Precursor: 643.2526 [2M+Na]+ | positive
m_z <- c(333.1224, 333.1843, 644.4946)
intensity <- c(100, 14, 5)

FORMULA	C18H18N2O3
INSTRUMENT	Bruker timsTOF Pro 2
COLLISION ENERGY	20 eV
CCS	245.2
